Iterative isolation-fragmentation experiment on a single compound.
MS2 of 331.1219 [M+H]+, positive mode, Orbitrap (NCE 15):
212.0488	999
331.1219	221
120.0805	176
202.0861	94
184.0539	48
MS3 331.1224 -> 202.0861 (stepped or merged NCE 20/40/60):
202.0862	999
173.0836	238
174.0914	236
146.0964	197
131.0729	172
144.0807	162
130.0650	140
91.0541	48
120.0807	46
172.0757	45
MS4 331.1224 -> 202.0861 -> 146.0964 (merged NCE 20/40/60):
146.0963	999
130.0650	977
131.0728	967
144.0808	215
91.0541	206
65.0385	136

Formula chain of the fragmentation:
C16H19N4O2S+ -(C4H7N3S)-> C12H12NO2+ -(C2O2)-> C10H12N+
formula	C16H18N4O2S
smiles	O=C1CC(C(=O)Nc2nnc(CC)s2)CN1c1cccc(C)c1
